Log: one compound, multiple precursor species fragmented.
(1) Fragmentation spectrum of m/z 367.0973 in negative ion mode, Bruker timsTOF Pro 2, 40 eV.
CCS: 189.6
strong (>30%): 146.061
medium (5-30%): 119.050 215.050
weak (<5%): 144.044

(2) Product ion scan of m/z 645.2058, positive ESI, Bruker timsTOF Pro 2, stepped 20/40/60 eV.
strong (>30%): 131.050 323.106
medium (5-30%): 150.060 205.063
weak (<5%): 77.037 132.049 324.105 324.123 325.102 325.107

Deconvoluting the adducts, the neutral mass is 322.0991 from 367.0973 as [M+HCOO]-; 322.0993 from 645.2058 as [2M+H]+.
Formula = C15H18N2O4S
Fragments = from the [2M+H]+ precursor, 323.106 C15H19N2O4S+, 205.063 C7H13N2O3S+, 150.060 C5H12NO2S+, 131.050 C9H7O+
Smiles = O=C(NCc1cc2ccccc2o1)NCC1CCS(=O)(=O)C1
